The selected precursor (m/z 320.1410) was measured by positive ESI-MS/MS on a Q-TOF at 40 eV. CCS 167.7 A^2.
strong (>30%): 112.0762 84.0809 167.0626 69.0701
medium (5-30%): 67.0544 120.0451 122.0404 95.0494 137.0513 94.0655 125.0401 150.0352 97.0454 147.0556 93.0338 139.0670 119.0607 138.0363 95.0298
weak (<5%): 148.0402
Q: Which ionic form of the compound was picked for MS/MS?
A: [M+H]+
Q: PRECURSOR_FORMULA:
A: C16H19FN3O3+
Q: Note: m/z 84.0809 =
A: C5H10N+
Q: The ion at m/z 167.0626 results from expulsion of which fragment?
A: C8H11NO2
Q: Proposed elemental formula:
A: C16H18FN3O3
Q: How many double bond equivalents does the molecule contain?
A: 9
Q: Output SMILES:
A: O=C1CCCCC(Cc2nc(COc3ccccc3F)no2)N1
